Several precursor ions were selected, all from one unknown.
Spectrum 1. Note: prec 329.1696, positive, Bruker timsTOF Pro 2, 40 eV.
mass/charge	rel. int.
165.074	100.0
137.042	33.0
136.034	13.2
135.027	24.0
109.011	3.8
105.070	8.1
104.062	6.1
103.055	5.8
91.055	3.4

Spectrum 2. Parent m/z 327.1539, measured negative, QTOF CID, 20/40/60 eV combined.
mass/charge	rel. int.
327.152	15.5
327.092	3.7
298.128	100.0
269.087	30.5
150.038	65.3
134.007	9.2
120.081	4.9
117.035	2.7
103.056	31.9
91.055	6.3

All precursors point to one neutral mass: 328.1623 from 329.1696 as [M+H]+; 328.1612 from 327.1539 as [M-H]-.
Top-ranked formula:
C19H24N2OS
What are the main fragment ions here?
from the [M-H]- precursor, 298.128 C18H20NOS-; 269.087 C16H15NOS-; 150.038 C8H8NS-; 103.056 C8H7-; 91.055 C7H7-
Propose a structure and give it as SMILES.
CCSc1ccc(C(C)NC(=O)C(CN)c2ccccc2)cc1
